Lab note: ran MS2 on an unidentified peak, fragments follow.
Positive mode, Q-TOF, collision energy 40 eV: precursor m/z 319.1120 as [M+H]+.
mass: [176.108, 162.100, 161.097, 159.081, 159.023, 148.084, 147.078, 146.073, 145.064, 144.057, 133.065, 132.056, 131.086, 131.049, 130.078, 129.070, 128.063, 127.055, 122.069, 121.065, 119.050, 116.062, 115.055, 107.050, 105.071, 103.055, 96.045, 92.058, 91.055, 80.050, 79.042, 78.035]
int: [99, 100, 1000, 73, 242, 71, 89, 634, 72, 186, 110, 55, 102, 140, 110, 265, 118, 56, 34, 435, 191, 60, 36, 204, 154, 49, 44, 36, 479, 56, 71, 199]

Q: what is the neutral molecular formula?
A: C16H18N2O3S
Q: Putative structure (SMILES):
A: COc1ccc(C(NS(=O)(=O)c2cccnc2)C2CC2)cc1
